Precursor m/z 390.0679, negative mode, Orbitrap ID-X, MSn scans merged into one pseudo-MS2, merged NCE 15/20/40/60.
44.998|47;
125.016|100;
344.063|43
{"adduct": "[M+HCOO]-", "candidate_formulas": "C16H16N3O2PS (-1.1 ppm), C17H16ClN3OS (-1.6 ppm), C12H10F3N5O4 (+3.5 ppm); 47 CHNOPSFCl formulas within 5 ppm", "formula": "C17H16ClN3OS", "fragments": "344.063 C17H15ClN3OS-, 125.016 C7H6Cl-", "smiles": "c1ccsc1-c1cc(CNC(=O)Cc2ccccc2Cl)n(C)n1"}
